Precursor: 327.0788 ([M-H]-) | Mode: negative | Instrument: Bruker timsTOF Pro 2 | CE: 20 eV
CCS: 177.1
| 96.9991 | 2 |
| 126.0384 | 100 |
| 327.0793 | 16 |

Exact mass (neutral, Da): 328.0857
Molecular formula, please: C15H15F3N2OS
Can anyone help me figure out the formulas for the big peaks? 126.0384 C6H8NS-
Annotated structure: CCc1csc(CC(=O)Nc2ccc(C)c(C(F)(F)F)c2)n1
